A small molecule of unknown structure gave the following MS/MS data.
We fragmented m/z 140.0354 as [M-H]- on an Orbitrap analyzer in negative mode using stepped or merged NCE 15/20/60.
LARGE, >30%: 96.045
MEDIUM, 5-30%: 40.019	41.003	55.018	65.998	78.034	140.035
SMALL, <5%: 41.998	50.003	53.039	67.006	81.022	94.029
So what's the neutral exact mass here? 141.0426. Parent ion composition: C6H6NO3-. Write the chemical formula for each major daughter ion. 96.045 C5H6NO-, 78.034 C5H4N-, 65.998 C3NO-, 40.019 C2H2N-. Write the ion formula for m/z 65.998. C3NO-. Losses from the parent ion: CO2 (carbon dioxide) to 96.045; C3H6O2 (C3H6O2 (methyl acetate or propionic acid)) to 65.998. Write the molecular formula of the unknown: C6H7NO3. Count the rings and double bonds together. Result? 4. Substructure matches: carboxylic acid. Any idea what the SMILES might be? C(C)c1oncc1C(=O)O.
